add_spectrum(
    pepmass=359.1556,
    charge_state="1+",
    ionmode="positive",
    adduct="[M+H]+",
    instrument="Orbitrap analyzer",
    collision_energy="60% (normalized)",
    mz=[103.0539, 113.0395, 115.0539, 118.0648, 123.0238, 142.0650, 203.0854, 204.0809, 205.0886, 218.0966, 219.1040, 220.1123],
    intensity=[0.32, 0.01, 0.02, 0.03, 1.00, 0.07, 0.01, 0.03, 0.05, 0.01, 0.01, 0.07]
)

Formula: C23H19FN2O
Smiles: O=C(NCC(c1ccccc1)c1c[nH]c2ccccc12)c1ccccc1F
